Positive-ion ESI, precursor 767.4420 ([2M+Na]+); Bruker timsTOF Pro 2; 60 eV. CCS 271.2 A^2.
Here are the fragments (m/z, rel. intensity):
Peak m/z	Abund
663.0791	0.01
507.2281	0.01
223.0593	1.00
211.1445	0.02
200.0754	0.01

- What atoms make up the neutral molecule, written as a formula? C19H28N6O2
- SMILES: Cc1ccnc(-n2nccc2NC(=O)N(C)CCN2CC(C)OC(C)C2)c1
- Annotated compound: 1-{2-[(2R,6S)-2,6-dimethylmorpholin-4-yl]ethyl}-1-methyl-3-[1-(4-methylpyridin-2-yl)-1H-pyrazol-5-yl]urea
